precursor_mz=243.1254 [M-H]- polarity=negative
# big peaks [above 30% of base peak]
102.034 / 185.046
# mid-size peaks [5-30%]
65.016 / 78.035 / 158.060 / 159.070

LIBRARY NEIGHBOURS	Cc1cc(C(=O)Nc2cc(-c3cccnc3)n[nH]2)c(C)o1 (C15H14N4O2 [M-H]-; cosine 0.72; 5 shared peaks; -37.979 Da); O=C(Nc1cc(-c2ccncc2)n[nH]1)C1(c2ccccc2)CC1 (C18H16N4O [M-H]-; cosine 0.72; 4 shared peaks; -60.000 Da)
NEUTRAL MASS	244.1324
CANDIDATE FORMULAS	C5H18ClFN8 (-0.1 ppm), C13H16N4O (+1.1 ppm), C11H21N2O2P (-5.7 ppm), C8H16F4N4 (+6.4 ppm), C12H20O5 (+6.6 ppm); 9 CHNOPSFCl formulas within 10 ppm
FORMULA	C13H16N4O
PRECURSOR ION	C13H15N4O-
FRAGMENTS	185.046 C9H5N4O-, 159.070 C8H7N4-, 78.035 C5H4N-, 65.016 C3HN2-
SMILES	c1(NC(=O)C(C)(C)C)cc(-c2ccncc2)n[nH]1
INSTRUMENT	Bruker timsTOF Pro 2
COLLISION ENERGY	60 eV
CCS	161.1
